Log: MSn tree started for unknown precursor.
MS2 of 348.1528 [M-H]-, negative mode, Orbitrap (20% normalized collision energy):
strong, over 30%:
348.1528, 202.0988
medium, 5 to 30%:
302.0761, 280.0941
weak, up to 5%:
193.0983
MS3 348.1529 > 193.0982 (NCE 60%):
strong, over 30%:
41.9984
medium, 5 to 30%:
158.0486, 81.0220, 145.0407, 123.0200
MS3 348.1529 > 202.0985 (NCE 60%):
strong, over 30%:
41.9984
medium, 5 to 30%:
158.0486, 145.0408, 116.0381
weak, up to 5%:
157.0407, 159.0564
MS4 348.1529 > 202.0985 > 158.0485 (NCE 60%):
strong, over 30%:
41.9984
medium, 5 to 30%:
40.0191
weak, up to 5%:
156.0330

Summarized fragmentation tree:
C18H20F2N3O2- -(C7H8F2O)-> C11H12N3O- -(C2H6N)-> C9H6N2O-
FORMULA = C18H21F2N3O2
SMILES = c1ccc2c(=O)[nH]c(CN(CC)C(=O)C3CCC(F)(F)CC3)nc2c1
